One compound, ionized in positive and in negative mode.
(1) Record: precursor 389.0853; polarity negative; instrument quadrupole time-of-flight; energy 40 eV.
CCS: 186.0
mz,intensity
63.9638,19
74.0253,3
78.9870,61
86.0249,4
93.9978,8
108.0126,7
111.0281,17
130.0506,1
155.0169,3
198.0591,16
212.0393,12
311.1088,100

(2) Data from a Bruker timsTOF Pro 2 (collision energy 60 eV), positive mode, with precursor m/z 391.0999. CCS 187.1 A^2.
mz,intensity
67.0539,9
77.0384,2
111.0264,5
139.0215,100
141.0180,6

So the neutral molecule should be 390.0926 from 389.0853 as [M-H]-, 390.0926 from 391.0999 as [M+H]+.
1. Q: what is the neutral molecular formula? C15H22N2O6S2
2. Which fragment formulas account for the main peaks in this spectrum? from the [M+H]+ precursor, 139.0215 C7H7OS+, 111.0264 C6H7S+, 67.0539 C5H7+
3. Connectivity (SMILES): Cc1cc(C(=O)N2CCOC(CN(CC(=O)O)S(C)(=O)=O)C2)sc1C
